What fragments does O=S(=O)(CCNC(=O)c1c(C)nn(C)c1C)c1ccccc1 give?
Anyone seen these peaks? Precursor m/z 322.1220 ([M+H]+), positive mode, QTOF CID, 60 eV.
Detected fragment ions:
77.0386 0.37 / 82.0653 0.47 / 109.0764 0.27 / 110.0839 0.47 / 111.0917 0.36 / 123.0922 0.37 / 135.0561 0.45 / 137.0714 1.00.
Collision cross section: 178.3
